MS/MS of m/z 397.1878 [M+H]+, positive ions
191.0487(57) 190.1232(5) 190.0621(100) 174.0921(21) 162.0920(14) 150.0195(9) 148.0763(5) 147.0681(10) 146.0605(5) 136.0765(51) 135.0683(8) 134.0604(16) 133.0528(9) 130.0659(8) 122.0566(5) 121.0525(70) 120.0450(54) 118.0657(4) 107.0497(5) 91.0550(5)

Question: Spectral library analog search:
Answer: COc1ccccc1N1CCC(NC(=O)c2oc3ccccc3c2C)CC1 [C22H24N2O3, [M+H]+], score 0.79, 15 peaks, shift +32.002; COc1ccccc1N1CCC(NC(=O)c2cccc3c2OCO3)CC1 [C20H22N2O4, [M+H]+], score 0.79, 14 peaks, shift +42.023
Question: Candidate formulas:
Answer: C21H30ClFN2S (+0.8 ppm), C21H24N4O4 (+1.9 ppm), C13H25F5N4O4 (+2.3 ppm); 101 CHNOPSFCl formulas within 10 ppm
Question: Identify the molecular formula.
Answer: C21H24N4O4
Question: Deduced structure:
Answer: COc1ccccc1N1CCC(NC(=O)c2c(C)oc3ncn(C)c(=O)c23)CC1
Question: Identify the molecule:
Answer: N-[1-(2-methoxyphenyl)piperidin-4-yl]-3,6-dimethyl-4-oxo-3H,4H-furo[2,3-d]pyrimidine-5-carboxamide
Question: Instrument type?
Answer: Bruker timsTOF Pro 2
Question: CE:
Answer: 60 eV
Question: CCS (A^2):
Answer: 195.0
